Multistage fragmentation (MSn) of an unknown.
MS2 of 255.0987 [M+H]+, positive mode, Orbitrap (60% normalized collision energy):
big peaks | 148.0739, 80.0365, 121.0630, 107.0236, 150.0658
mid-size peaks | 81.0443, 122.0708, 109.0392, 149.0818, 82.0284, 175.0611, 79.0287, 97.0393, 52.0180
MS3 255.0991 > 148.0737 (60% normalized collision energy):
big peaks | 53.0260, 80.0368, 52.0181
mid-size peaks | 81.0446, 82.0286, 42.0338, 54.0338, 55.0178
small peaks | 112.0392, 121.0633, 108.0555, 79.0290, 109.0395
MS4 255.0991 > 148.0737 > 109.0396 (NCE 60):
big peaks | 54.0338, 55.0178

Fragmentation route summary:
C12H11N6O+ -(C5H3N2O)-> C7H8N4+
Q: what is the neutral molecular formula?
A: C12H10N6O
Q: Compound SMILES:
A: Cc1nc2ccc(NC(=O)c3cncnc3)cn2n1
